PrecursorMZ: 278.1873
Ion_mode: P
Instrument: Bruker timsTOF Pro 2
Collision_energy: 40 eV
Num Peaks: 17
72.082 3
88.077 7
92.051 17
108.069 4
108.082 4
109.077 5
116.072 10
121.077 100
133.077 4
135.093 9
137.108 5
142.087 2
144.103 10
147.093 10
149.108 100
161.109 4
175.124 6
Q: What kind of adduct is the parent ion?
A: [M+H]+
Q: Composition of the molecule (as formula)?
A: C15H23N3O2
Q: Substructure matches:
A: ester; tertiary amine; aniline nitrogen; pyridine
Q: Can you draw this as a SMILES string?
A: C1CCN(c2cc(C)ccn2)CCN1CC(=O)OCC
